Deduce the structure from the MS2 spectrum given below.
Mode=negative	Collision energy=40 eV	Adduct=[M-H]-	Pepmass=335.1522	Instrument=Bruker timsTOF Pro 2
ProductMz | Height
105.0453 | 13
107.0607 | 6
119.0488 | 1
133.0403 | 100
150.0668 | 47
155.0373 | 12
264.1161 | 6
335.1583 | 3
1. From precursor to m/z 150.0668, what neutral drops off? C12H11NO
2. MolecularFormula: C19H20N4O2
3. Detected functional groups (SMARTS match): amide, urea, benzene ring, indole
4. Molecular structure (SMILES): CCn1cc(CC(=O)Nc2ccc(NC(N)=O)cc2)c2ccccc21
